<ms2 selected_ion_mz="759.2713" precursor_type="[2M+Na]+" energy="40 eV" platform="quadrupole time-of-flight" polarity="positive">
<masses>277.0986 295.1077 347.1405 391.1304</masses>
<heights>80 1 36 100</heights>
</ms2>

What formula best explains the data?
C17H24N2O5S
Compound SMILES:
O=C(NCc1cccc(S(=O)(=O)N2CCCCC2)c1)C(C)(C)C(=O)O
Compound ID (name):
2,2-dimethyl-2-({[3-(piperidine-1-sulfonyl)phenyl]methyl}carbamoyl)acetic acid
